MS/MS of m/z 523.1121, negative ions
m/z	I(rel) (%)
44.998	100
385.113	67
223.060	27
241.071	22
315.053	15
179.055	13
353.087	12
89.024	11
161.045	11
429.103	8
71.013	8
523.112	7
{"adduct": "[M+HCOO]-", "candidate_formulas": "C23H22Cl2F2N4O (+0.1 ppm), C19H26O12S (-1.3 ppm), C18H25Cl2FN6O2S (+3.8 ppm), C19H28FN2O5PS2 (-4.7 ppm); 216 CHNOPSFCl formulas within 5 ppm", "formula": "C19H26O12S", "class": "Lipids and lipid-like molecules / Prenol lipids", "np_class": "Terpenoids > Monoterpenoids", "groups": "ester; alcohol; methoxy; thioether; glycoside", "smiles": "COC(=O)C1=COC(OC2OC(CO)C(O)C(O)C2O)C2C(COC(=O)SC)=CC(O)C12", "name": "Paederosidic acid methyl ester", "main_family": "Rubiaceae", "instrument": "Orbitrap ID-X", "collision_energy": "NCE 20"}
